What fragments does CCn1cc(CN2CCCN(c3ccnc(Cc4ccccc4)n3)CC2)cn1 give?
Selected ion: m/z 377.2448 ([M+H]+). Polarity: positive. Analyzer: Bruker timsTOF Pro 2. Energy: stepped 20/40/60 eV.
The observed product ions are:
81.045	31
109.077	100
171.092	8
198.103	8
212.119	7
377.246	72
CCS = 190.3
